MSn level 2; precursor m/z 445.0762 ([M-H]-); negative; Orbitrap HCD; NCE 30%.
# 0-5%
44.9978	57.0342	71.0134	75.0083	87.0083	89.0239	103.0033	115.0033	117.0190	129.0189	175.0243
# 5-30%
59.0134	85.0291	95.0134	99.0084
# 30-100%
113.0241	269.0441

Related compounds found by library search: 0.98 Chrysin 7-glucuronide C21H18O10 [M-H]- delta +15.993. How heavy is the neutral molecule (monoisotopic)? 446.0849. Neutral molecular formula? C21H18O11. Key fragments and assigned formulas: 269.0441 C15H9O5-, 175.0243 C6H7O6-, 113.0241 C5H5O3-, 99.0084 C4H3O3-, 95.0134 C5H3O2-, 85.0291 C4H5O2-, 71.0134 C3H3O2-, 59.0134 C2H3O2-. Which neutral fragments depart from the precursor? C6H8O6 (an anhydro-hexuronic acid) to 269.0441. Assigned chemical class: Flavonoid glycosides. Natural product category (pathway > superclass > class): Shikimates and Phenylpropanoids; Flavonoids. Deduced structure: O=C(O)C1OC(Oc2cc(O)c3c(=O)cc(-c4ccc(O)cc4)oc3c2)C(O)C(O)C1O. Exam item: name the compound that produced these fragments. apigenin-7-O-glucuronide.
